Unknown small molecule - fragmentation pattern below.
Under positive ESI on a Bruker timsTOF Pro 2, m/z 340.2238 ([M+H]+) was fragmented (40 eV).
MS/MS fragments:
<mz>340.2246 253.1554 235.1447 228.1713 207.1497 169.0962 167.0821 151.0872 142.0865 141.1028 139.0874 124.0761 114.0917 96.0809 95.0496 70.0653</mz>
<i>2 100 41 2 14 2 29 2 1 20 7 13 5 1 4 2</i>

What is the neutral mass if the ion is [M+H]+? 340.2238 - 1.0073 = 339.2165 Da.
Note: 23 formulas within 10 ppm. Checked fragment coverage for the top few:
C17H29N3O4 +2.1 ppm, 99%
C11H30N7O3P +5.2 ppm, 54%
C10H26FN9O3 +6.7 ppm, 76%
Top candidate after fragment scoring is C17H29N3O4 at +2.1 ppm with RDBE 5.
Product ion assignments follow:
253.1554 C13H21N2O3+, loss of morpholine (C4H9NO)
235.1447 C13H19N2O2+, loss of C4H11NO2
207.1497 C12H19N2O+, loss of C5H11NO3
167.0821 C8H11N2O2+, loss of C9H19NO2
141.1028 C7H13N2O+, loss of C10H17NO3
139.0874 C7H11N2O+, loss of C10H19NO3
124.0761 C7H10NO+, loss of C10H20N2O3
114.0917 C6H12NO+, loss of C11H18N2O3
95.0496 C6H7O+, loss of C11H23N3O3
Interpreted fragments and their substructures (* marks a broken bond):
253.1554 *CCN1CCCC(NC(=O)C2(O)CCCC2)C1=O
235.1447 *CCN1CCCC(NC(=O)C2(*)CCCC2)C1=O
167.0821 *CCN1CCCC(NC(*)=O)C1=O
139.0874 *CCN1CCCC(N*)C1=O
Top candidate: 1-hydroxy-N-{1-[2-(morpholin-4-yl)ethyl]-2-oxopiperidin-3-yl}cyclopentane-1-carboxamide, C17H29N3O4, SMILES O=C1C(NC(=O)C2(O)CCCC2)CCCN1CCN1CCOCC1
